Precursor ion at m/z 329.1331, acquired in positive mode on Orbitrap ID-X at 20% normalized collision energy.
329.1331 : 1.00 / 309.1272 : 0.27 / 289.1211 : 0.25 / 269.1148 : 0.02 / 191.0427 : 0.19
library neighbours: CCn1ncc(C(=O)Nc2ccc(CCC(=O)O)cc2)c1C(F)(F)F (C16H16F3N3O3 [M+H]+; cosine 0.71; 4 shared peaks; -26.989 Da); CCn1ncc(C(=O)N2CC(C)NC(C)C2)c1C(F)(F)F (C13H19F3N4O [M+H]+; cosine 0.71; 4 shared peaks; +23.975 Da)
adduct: [M+H]+
formula: C13H15F3N6O
neutral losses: FH (hydrogen fluoride) to 309.1272
smiles: C1CC1n1c(C)nnc1NC(=O)c1cn(CC)nc1C(F)(F)F
